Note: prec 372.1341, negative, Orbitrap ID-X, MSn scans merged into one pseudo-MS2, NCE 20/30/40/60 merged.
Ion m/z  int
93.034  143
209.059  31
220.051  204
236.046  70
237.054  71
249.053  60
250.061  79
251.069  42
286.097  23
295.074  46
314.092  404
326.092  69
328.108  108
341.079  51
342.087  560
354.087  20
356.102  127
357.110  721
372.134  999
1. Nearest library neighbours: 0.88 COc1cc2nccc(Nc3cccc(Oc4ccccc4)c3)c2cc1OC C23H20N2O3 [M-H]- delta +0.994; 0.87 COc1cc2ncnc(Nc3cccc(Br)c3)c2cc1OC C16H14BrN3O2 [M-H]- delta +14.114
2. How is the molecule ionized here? [M-H]-
3. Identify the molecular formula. C22H19N3O3
4. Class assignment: Benzene and substituted derivatives / Diphenylethers
5. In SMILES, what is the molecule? c1ccccc1Oc1ccc(Nc2ncnc3cc(OC)c(OC)cc23)cc1
